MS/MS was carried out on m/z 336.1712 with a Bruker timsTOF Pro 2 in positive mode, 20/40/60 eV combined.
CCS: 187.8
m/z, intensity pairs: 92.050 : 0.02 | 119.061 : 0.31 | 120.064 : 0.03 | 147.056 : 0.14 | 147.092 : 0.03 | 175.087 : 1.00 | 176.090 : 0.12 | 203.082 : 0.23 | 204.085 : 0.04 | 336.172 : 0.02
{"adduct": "[M+H]+", "neutral_mass": "335.1634", "formula": "C20H21N3O2", "rdbe": "12", "smiles": "CCn1c(=O)n(CC(=O)Nc2ccc3c(c2)CCC3)c2ccccc21"}
